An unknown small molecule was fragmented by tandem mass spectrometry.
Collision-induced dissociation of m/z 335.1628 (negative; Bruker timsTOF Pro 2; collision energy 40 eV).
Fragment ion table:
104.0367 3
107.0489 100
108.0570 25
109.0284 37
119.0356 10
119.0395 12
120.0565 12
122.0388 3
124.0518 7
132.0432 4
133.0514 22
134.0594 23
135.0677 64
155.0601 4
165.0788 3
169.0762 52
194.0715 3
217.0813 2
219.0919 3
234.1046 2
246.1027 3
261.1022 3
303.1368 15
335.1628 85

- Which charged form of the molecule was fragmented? [M-H]-
- Top-ranked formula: C18H20N6O
- Which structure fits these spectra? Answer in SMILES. COC1CN(Cc2ccc(-c3ccccn3)nc2)CC1c1c[nH]nn1
